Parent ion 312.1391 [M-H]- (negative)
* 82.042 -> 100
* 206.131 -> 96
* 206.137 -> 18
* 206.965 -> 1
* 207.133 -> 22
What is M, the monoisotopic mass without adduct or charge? 313.1460
Which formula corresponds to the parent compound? C14H23N3O3S
Assign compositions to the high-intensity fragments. 206.131 C11H16N3O-, 82.042 C3H4N3-
Identify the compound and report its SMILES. CS(=O)(=O)CCn1ccc(NC(=O)C2CCCCCC2)n1
MS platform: Bruker timsTOF Pro 2
Which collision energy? 40 eV
CCS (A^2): 180.1
